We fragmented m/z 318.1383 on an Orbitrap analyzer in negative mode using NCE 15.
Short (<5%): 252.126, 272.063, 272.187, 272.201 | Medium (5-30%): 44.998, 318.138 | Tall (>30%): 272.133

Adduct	[M+HCOO]-
Neutral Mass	273.1401
Candidate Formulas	C11H17F2N5O (-0.1 ppm), C13H23NO3S (+0.9 ppm), C13H21ClFN3 (-2.6 ppm), C8H18F3N5O2 (-4.3 ppm), C10H21F2NO5 (+4.8 ppm); 6 CHNOPSFCl formulas within 5 ppm
Formula	C11H17F2N5O
Fragments	272.133 C11H16F2N5O-
Smiles	Cn1nncc1CNC(=O)NC1CCC(F)(F)CC1
